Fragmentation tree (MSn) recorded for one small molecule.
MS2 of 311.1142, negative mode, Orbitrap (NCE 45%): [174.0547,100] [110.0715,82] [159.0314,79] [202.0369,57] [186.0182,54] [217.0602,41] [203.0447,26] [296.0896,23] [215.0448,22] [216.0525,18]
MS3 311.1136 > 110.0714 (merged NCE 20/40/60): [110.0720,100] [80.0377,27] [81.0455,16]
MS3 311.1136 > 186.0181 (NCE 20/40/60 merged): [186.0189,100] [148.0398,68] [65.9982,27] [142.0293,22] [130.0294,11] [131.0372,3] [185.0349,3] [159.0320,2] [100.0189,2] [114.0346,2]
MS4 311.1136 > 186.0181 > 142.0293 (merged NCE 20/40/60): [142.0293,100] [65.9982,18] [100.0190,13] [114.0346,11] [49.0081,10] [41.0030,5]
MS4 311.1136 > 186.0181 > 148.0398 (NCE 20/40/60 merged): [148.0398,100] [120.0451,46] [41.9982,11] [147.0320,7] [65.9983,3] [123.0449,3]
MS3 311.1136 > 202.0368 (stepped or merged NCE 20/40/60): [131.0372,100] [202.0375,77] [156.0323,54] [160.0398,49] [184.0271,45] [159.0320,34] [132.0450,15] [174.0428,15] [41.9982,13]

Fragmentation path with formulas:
C16H15N4O3- -(C11H7NO3)-> C5H8N3-
C16H15N4O3- -(C6H9N2)-> C10H6N2O3-
Q: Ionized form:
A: [M-H]-
Q: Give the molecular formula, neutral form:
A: C16H16N4O3
Q: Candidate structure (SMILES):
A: COc1ccc2c(=O)c(C(=O)NCCc3cnc[nH]3)c[nH]c2c1
